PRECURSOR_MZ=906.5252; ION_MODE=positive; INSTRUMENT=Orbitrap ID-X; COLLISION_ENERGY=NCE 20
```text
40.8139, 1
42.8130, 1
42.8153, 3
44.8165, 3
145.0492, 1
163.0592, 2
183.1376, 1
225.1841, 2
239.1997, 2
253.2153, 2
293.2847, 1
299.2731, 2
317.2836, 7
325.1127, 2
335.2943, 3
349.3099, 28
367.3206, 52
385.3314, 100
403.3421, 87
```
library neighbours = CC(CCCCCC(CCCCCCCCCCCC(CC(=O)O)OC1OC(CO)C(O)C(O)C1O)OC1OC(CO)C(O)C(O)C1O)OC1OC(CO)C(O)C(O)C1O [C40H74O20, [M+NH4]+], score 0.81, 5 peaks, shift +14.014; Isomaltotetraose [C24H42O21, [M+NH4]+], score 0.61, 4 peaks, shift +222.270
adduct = [M+NH4]+
formula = C41H76O20
groups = ester; alcohol; methoxy; glycoside; long alkyl chain
smiles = COC(=O)CC(CCCCCCCCCCCC(CCCCCC(C)OC1OC(CO)C(O)C(O)C1O)OC1OC(CO)C(O)C(O)C1O)OC1OC(CO)C(O)C(O)C1O
